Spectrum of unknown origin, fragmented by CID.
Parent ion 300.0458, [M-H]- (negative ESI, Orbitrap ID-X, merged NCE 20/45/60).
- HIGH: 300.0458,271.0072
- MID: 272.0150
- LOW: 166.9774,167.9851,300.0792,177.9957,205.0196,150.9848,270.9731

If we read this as [M-H]-, the neutral should be 300.0458 + 1.0073 = 301.0531 Da.
Q: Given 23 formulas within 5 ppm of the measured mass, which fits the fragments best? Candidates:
C8H17Cl2N5OS 0.0 ppm, 99%
C12H16NO4PS -2.3 ppm, 99%
C13H16ClNO3S -2.9 ppm, 99%
Fragment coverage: C13H16ClNO3S equals C8H17Cl2N5OS. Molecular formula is C13H16ClNO3S (-2.9 ppm, RDBE 6).
Sub-formulas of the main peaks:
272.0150 C11H11ClNO3S-, loss of ethylene (C2H4)
271.0072 C11H10ClNO3S-, loss of C2H5
Explained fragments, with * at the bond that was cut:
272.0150 *Oc1cc(C(=S)N2CCOCC2)cc(Cl)c1O
271.0072 *Oc1cc(C(=S)N2CCOCC2)cc(Cl)c1O
This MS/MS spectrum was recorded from CCOc1cc(C(=S)N2CCOCC2)cc(Cl)c1O, which has the formula C13H16ClNO3S.
